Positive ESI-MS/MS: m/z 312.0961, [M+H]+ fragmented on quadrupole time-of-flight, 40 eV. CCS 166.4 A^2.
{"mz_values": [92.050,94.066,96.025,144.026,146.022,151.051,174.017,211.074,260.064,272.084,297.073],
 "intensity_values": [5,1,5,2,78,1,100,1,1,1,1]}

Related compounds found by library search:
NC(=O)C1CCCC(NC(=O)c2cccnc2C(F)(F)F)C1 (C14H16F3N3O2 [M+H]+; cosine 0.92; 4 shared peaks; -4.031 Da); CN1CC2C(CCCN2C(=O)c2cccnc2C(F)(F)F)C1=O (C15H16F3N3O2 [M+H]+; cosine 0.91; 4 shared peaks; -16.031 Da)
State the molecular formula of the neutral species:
C14H12F3N3O2
Which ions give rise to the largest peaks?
174.017 C7H3F3NO+, 146.022 C6H3F3N+, 92.050 C6H6N+
Report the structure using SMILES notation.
COc1ncc(C)cc1NC(=O)c1cccnc1C(F)(F)F
